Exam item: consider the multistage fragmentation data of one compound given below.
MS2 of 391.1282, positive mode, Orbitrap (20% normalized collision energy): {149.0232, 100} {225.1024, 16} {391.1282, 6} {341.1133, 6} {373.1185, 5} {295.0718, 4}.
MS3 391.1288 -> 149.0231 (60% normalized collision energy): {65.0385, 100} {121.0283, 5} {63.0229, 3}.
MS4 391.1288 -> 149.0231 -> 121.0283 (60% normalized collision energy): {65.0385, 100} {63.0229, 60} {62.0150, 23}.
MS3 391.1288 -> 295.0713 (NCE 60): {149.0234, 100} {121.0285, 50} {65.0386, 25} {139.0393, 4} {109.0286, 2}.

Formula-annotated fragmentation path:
C22H19N2O5+ -(C14H14N2O2)-> C8H5O3+ -(CO)-> C7H5O2+
C22H19N2O5+ -(C6H8O)-> C16H11N2O4+
Ion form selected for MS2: [M+H]+. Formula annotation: C22H18N2O5. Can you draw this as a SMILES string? O=C(Nc1ccc2c(c1)N(C(=O)c1ccco1)CCC2)c1ccc2c(c1)OCO2.
